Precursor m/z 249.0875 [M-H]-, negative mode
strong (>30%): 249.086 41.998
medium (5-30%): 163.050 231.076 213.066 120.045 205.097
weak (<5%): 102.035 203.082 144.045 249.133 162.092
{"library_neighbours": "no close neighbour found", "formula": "C12H14N2O4", "precursor_ion": "C12H13N2O4-", "fragments": "231.076 C12H11N2O3-; 213.066 C12H9N2O2-; 205.097 C11H13N2O2-; 163.050 C8H7N2O2-; 120.045 C7H6NO-; 41.998 CNO-", "smiles": "NC(=O)c1cccc(C(=O)NCCCC(=O)O)c1", "instrument": "Orbitrap ID-X, MSn scans merged into one pseudo-MS2", "collision_energy": "merged NCE 20/30/40/60"}
